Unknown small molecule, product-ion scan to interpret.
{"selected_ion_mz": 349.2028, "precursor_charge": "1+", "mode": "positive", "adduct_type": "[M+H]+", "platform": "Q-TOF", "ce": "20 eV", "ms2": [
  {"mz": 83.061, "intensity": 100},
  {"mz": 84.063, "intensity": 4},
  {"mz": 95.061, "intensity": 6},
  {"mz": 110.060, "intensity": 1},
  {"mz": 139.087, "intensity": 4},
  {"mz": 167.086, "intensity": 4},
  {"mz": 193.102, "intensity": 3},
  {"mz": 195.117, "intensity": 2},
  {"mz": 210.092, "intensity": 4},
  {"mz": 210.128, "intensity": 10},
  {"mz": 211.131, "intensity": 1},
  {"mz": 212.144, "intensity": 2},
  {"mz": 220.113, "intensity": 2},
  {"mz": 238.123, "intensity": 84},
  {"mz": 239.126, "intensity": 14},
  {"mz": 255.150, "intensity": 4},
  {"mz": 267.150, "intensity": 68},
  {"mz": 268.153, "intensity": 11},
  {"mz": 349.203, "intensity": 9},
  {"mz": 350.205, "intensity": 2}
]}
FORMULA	C21H24N4O
SMILES	Cc1n[nH]cc1CNC(=O)N1CCC(c2cccc3ccccc23)CC1
